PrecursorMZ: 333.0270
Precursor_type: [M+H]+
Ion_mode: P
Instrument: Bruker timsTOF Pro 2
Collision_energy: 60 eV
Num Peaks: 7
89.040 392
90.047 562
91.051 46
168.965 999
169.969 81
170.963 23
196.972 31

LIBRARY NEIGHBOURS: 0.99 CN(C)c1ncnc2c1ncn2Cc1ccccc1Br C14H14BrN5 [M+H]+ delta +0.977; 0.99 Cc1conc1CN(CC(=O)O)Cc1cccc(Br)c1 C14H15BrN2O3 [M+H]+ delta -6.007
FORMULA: C12H17BrN2O2S
FRAGMENTS: 168.965 C7H6Br+, 90.047 C7H6+, 89.040 C7H5+
SMILES: O=S(=O)(c1cc(Br)ccc1C)N1CCCC(N)C1
